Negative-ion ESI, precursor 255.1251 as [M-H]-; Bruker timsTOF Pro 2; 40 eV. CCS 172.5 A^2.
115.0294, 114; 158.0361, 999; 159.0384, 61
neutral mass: 256.1324
candidate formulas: C14H16N4O (-0.1 ppm), C10H21FO6 (+0.6 ppm), C6H18ClFN8 (-1.3 ppm), C8H18F2N4O3 (-9.1 ppm); 14 CHNOPSFCl formulas within 10 ppm
formula: C14H16N4O
smiles: CCC(C#N)(CC)C(=O)Nc1cc2cc[nH]c2cn1
